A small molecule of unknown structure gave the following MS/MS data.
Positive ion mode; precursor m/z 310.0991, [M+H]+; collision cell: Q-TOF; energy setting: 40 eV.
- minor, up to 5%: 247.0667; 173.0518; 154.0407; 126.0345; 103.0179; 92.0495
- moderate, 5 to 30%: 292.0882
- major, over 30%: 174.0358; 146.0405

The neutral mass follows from [M+H]+ as 310.0991 - 1.0073 = 309.0918 Da.
Of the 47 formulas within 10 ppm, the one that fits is C17H12FN3O2 (+1.5 ppm, RDBE 13).
Product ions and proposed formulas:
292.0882 C17H11FN3O+, loss of water (H2O)
174.0358 C10H5FNO+, loss of C7H8N2O
146.0405 C9H5FN+, loss of C8H8N2O2
Verdict: NC(=O)c1cccc(NC(=O)c2cc(F)cc3cccnc23)c1 (formula C17H12FN3O2).
Isomers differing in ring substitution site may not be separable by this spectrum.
